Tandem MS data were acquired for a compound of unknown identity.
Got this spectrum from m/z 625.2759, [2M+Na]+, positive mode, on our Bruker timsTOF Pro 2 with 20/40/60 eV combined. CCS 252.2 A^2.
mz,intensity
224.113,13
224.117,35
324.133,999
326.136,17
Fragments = 324.133 C16H19N3NaO3+; 224.117 C14H14N3+
Formula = C16H19N3O3
Groups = carboxylic acid, amide, benzene ring, pyrazole
Smiles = Cc1cc(C)c(-c2cc(NC(=O)CCC(=O)O)[nH]n2)cc1C
